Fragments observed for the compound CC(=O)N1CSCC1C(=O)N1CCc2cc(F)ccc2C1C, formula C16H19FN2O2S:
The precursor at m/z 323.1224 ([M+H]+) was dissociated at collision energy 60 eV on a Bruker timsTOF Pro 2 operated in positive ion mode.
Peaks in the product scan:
mass=149.076;height=7, mass=109.045;height=8, mass=88.022;height=100
CCS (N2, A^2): 170.3
